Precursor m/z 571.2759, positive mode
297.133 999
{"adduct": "[2M+Na]+", "formula": "C14H18N4O2", "precursor_ion": "C28H36N8NaO4+", "instrument": "Bruker timsTOF Pro 2", "collision_energy": "20 eV", "ccs": "234.3"}
